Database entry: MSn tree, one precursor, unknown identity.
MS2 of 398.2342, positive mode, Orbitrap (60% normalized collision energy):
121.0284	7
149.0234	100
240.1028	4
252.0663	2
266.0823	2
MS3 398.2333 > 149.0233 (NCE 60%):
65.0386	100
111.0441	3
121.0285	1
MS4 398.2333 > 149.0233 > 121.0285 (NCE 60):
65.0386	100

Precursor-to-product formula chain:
C24H32NO4+ -(C16H27NO)-> C8H5O3+ -(CO)-> C7H5O2+
1. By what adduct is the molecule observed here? [M+H]+
2. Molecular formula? C24H31NO4
3. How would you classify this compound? Benzene and substituted derivatives / Benzophenones
4. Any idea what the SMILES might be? CCCCCCOC(=O)c1ccccc1C(=O)c1ccc(N(CC)CC)cc1O
5. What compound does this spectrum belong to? Diethylamino hydroxybenzoyl hexyl benzoate
